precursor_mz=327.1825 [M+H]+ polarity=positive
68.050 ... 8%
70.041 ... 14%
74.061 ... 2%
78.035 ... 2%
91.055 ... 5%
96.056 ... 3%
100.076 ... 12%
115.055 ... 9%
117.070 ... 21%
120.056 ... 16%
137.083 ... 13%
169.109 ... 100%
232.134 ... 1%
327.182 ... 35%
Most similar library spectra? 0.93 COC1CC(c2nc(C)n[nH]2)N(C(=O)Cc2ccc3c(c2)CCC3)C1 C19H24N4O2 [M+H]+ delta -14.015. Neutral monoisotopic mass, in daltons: 326.1743. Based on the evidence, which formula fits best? C18H22N4O2. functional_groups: amide; methoxy; benzene ring; pyrrolidine. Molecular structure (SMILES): COC1CC(c2ncn[nH]2)N(C(=O)CCC=Cc2ccccc2)C1. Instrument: Bruker timsTOF Pro 2. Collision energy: stepped 20/40/60 eV. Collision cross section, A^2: 171.7.
